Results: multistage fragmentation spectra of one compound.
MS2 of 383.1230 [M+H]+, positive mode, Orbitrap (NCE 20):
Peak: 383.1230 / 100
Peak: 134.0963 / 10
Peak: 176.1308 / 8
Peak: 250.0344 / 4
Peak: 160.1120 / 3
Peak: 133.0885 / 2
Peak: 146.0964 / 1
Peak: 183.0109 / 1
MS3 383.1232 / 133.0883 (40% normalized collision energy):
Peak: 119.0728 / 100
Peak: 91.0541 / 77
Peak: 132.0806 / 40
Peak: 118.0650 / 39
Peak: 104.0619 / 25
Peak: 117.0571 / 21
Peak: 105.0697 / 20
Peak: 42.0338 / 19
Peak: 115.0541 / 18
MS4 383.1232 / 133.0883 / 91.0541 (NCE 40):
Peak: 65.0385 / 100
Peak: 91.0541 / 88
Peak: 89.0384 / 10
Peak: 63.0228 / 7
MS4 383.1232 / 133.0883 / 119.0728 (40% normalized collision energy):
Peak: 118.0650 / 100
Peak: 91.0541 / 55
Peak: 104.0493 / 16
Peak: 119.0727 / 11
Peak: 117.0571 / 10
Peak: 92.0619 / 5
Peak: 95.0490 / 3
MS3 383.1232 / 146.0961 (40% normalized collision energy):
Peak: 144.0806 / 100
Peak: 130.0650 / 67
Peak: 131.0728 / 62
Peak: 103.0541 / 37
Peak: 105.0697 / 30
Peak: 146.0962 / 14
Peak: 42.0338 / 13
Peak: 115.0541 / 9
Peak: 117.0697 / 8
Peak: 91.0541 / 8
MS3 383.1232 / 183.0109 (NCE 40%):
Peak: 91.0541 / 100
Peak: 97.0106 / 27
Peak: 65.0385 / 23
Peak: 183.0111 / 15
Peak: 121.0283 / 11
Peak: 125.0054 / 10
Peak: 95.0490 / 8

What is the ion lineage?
C18H21F2N2O3S+, minus C9H10F2NO3S gives C9H11N+, minus C2H4N gives C7H7+
C18H21F2N2O3S+, minus C9H10F2NO3S gives C9H11N+, minus CH2 gives C8H9N+
C18H21F2N2O3S+, minus C8H9F2NO3S gives C10H12N+
C18H21F2N2O3S+, minus C10H14F2N2 gives C8H7O3S+
{"formula": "C18H20F2N2O3S", "smiles": "CN1CCN(S(=O)(=O)c2ccccc2OC(F)F)C(c2ccccc2)C1"}
